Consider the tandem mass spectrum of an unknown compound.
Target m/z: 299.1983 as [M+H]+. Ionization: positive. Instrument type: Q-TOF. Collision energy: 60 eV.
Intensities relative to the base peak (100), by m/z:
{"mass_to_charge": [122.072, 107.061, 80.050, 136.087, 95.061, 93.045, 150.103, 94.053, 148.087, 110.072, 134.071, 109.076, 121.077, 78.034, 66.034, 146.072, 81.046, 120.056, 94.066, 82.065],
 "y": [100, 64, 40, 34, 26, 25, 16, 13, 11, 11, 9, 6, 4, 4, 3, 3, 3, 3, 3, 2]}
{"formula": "C16H22N6", "smiles": "Cc1ccc(N2CCCN(c3nc(C)cnc3C)CC2)nn1"}
